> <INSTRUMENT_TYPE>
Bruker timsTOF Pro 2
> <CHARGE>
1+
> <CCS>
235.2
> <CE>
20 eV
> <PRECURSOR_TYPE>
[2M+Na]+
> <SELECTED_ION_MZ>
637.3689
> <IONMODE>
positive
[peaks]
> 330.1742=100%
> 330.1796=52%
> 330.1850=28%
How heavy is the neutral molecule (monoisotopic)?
307.1896
Suggest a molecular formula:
C16H25N3O3
Write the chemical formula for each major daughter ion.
330.1796 C16H25N3NaO3+
